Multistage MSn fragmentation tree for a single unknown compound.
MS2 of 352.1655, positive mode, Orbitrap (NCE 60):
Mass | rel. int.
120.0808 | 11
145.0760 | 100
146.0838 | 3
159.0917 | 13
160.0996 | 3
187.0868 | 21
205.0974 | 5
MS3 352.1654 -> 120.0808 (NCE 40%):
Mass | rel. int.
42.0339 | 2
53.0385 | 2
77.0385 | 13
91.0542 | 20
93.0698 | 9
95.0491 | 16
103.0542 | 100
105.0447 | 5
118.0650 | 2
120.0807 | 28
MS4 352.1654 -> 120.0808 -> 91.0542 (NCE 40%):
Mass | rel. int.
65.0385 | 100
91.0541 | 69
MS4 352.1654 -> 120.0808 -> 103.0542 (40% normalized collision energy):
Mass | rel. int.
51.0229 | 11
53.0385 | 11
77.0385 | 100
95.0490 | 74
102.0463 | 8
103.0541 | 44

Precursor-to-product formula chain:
C20H22N3O3+ -(C12H12N2O3)-> C8H10N+ -(CH3N)-> C7H7+
C20H22N3O3+ -(C12H12N2O3)-> C8H10N+ -(H3N)-> C8H7+
{"adduct": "[M+H]+", "formula": "C20H21N3O3", "smiles": "Cn1cnc2cc(CCC(=O)NC(Cc3ccccc3)C(=O)O)ccc21", "name": "(S)-2-(3-(1-methyl-1H-benzo(d)imidazol-5-yl)propanamido)-3-phenylpropanoic acid"}
